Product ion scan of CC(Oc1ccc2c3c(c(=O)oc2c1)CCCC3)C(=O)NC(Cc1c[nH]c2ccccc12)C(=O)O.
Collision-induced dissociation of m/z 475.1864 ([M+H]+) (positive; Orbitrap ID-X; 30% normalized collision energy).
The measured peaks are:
strong (>30%): 130.065 159.092 188.070 243.101 429.181
medium (5-30%): 185.107 214.110 288.123
